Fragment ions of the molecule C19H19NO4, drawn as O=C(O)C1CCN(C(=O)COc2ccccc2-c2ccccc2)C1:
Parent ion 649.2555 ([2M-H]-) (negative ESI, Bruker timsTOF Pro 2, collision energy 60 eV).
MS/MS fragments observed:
114.0555 118
168.0816 65
169.0658 999
222.1285 93
226.0872 268
280.1337 24
324.1240 251
Ion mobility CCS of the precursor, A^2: 249.4
